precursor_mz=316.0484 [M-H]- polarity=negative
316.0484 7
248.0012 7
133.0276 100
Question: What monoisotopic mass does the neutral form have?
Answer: 317.0567
Question: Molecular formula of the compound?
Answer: C15H12ClN3O3
Question: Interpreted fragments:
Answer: 133.0276 C6H3N3O-
Question: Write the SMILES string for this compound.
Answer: c1(-c2noc(C(C)Oc3cccc(Cl)c3)n2)ccc(=O)[nH]c1
Question: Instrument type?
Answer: Orbitrap ID-X
Question: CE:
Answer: 30% (normalized)
